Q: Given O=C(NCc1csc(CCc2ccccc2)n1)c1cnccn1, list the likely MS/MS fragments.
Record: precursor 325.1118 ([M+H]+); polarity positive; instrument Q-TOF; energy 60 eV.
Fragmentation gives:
70.9959 (100), 91.0550 (91, C7H7+), 105.0706 (36, C8H9+), 115.0549 (44), 128.0623 (61), 132.0816 (41), 168.0813 (91), 187.0452 (30, C11H9NS+)
CCS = 171.4
